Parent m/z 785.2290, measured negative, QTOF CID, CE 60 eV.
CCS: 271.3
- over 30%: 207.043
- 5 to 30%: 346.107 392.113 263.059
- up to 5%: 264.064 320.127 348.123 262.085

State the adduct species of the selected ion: [2M-H]-. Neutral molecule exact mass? 393.1188. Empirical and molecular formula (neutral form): C20H18F3NO4. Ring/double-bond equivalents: 11. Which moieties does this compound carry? carboxylic acid; amide; benzene ring; aryl fluoride. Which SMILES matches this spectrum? O=C(O)CN(C(=O)c1ccc(-c2cc(F)c(F)c(F)c2)cc1)C1CCOCC1. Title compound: 2-[N-(oxan-4-yl)-1-{3',4',5'-trifluoro-[1,1'-biphenyl]-4-yl}formamido]acetic acid.
